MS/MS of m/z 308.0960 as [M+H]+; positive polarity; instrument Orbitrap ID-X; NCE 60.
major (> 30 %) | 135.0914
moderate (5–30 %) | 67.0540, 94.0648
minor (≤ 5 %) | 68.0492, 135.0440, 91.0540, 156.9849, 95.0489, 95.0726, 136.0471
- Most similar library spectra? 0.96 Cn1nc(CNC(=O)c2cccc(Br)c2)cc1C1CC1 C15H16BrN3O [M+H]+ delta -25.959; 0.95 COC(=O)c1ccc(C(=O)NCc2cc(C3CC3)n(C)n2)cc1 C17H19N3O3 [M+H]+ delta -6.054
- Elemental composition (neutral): C15H15ClFN3O
- Assigned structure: Cn1nc(CNC(=O)c2c(F)cccc2Cl)cc1C1CC1
